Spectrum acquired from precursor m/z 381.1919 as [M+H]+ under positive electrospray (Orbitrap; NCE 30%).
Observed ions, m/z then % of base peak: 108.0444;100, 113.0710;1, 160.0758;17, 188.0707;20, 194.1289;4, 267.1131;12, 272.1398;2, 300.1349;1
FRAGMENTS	188.0707 C11H10NO2+, 160.0758 C10H10NO+, 108.0444 C6H6NO+
FORMULA	C21H24N4O3
GROUPS	amide; methoxy; benzene ring; indole; piperazine
SMILES	COc1ccc2[nH]cc(CC(=O)N3CCN(C(=O)c4cccn4C)CC3)c2c1
